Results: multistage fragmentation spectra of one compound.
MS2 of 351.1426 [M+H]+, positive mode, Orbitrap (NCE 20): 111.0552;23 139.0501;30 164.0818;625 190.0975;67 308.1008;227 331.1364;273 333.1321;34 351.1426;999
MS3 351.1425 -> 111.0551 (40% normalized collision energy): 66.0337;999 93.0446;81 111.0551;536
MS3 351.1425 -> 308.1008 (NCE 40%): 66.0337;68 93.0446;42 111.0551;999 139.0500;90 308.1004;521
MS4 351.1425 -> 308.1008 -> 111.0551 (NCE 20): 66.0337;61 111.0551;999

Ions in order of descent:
C17H18F3N4O+ -(C12H11F3N2)-> C5H7N2O+
C17H18F3N4O+ -(C2H5N)-> C15H13F3N3O+ -(C10H6F3N)-> C5H7N2O+
- what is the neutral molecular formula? C17H17F3N4O
- Molecular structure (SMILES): C1CN(c2cccc(C(F)(F)F)c2)CCN1C(=O)c1cncc(C)n1
